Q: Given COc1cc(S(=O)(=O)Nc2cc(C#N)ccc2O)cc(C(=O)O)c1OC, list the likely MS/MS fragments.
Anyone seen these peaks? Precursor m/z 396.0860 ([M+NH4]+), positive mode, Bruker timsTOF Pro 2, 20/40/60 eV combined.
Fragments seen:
- s (>30%): 164.0472 / 361.0498 [C16H13N2O6S+]
- m (5-30%): 78.0468 / 166.0264 / 181.0499 [C9H9O4+] / 229.0171 [C9H9O5S+] / 245.0120 [C9H9O6S+] / 363.0498
- w (<5%): 76.0309 [C6H4+] / 95.0129 / 106.0417 / 121.0283 [C7H5O2+] / 135.0436 [C8H7O2+] / 136.0513 / 151.0030
